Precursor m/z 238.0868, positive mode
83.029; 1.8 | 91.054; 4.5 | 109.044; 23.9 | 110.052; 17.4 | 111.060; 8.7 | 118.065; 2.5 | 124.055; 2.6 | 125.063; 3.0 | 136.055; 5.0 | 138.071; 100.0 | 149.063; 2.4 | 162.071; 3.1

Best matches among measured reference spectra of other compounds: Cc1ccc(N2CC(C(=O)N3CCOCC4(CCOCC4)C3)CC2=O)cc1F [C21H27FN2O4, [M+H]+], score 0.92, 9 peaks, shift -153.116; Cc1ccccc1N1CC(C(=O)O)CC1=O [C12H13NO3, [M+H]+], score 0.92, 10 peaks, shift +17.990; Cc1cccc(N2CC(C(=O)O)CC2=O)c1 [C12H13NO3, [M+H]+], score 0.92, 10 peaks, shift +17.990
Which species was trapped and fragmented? [M+H]+
What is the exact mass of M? 237.0801
Formula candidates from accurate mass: C10H14F3NS (-1.6 ppm), C15H11NO2 (+2.3 ppm), C12H12FNO3 (-2.5 ppm); 8 CHNOPSFCl formulas within 5 ppm
Which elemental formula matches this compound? C12H12FNO3
Main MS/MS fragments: 162.071 C10H9FN+, 138.071 C8H9FN+, 136.055 C8H7FN+, 125.063 C7H8FN+, 111.060 C7H8F+, 110.052 C7H7F+, 109.044 C7H6F+, 91.054 C7H7+
Are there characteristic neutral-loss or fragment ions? 109.044 = fluorobenzyl
What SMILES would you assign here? Cc1cc(N2CC(C(=O)O)CC2=O)ccc1F
MS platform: Orbitrap ID-X
CE: 60% (normalized)
